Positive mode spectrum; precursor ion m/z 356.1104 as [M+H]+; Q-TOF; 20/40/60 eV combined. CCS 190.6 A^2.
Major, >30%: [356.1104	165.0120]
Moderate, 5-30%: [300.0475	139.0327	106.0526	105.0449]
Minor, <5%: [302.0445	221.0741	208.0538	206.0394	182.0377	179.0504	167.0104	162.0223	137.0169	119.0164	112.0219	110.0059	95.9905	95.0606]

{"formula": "C15H21N3O3S2", "groups": "amide; thiophene; pyrazole", "smiles": "Cc1nn(CC(C)C)c2sc(C(=O)NC3CCS(=O)(=O)C3)cc12", "name": "N-(1,1-dioxo-1lambda6-thiolan-3-yl)-3-methyl-1-(2-methylpropyl)-1H-thieno[2,3-c]pyrazole-5-carboxamide"}
